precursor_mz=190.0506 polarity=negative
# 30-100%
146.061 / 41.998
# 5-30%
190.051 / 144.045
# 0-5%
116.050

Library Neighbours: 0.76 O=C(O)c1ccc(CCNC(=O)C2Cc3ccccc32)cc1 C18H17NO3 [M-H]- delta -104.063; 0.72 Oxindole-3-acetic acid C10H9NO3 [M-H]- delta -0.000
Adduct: [M-H]-
Candidate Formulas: C10H9NO3 (-1.9 ppm), C5H10ClN5O (+2.6 ppm), C5H9F4NO2 (+4.9 ppm); 4 CHNOPSFCl formulas within 5 ppm
Formula: C10H9NO3
Fragments: 146.061 C9H8NO-; 144.045 C9H6NO-; 41.998 CNO-
Smiles: O=C(O)CC1NC(=O)c2ccccc21
Instrument: Orbitrap ID-X, MSn scans merged into one pseudo-MS2
Collision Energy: NCE 20/30/40/60 merged
